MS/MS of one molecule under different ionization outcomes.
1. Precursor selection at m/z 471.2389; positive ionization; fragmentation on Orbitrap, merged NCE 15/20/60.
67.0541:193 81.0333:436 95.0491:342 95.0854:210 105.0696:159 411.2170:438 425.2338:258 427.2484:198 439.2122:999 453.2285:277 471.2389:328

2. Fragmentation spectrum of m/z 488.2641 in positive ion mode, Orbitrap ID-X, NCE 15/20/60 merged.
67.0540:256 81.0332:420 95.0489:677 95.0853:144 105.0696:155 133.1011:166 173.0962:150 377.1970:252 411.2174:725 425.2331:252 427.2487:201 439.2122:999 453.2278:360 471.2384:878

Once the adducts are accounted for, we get 470.2316 from 471.2389 as [M+H]+; 470.2303 from 488.2641 as [M+NH4]+.
formula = C27H34O7
fragments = from the [M+H]+ precursor, 453.2285 C27H33O6+, 439.2122 C26H31O6+, 411.2170 C25H31O5+, 95.0491 C6H7O+, 81.0333 C5H5O+
class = Prenol lipids / Triterpenoids
name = Methyl angolensate
smiles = O(C)C(=O)CC1C(C)(C)C(=O)CC2OC34CC(=O)OC(c5ccoc5)C3(C)CCC(C4=C)C21C
